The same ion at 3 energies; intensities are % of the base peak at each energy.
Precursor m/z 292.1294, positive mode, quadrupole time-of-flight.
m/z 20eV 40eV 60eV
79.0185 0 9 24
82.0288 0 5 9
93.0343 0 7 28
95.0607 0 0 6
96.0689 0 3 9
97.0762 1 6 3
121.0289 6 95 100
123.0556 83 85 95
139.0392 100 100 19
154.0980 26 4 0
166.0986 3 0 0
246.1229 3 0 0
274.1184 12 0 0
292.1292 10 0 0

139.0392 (C7H7O3+) dominates at low energy and 121.0289 (C7H5O2+) at high energy.
adduct	[M+H]+
fragments	274.1184 C14H16N3O3+, 154.0980 C7H12N3O+, 139.0392 C7H7O3+, 123.0556 C6H7N2O+, 121.0289 C7H5O2+, 93.0343 C6H5O+, 79.0185 C5H3O+
formula	C14H17N3O4
smiles	Cc1nn(C)cc1C(=O)N(C)Cc1cc(C(=O)O)c(C)o1
